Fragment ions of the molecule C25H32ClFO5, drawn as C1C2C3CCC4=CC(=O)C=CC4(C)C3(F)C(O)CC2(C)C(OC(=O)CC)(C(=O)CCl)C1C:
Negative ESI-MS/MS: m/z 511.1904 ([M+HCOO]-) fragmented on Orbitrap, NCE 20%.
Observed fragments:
44.9977/0.81 = CHO2-;73.0291/0.02 = C3H5O2-;409.1985/0.04;427.1661/0.04 = C25H28ClO4-;429.2066/1.00 = C25H30FO5-;445.1772/0.23 = C25H30ClO5-;465.1828/0.39 = C25H31ClFO5-;511.1885/0.33
